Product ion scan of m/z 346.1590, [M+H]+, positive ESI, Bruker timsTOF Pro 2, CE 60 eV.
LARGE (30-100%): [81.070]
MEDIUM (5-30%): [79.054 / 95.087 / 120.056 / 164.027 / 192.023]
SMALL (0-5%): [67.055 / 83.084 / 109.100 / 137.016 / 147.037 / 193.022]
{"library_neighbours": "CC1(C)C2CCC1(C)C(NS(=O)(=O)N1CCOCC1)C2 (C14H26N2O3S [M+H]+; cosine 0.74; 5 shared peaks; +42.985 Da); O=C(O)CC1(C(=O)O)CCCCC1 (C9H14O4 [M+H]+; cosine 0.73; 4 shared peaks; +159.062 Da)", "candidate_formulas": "C14H26ClF2NO4 (-0.3 ppm), C16H17F2N7 (+1.1 ppm), C18H23N3O2S (+1.8 ppm), C14H19N9S (+9.6 ppm); 57 CHNOPSFCl formulas within 10 ppm", "formula": "C18H23N3O2S", "fragments": "95.087 C7H11+; 81.070 C6H9+; 79.054 C6H7+", "smiles": "Cn1cc(-c2nc(C(=O)OC3CC4CCC3(C)C4(C)C)cs2)cn1"}
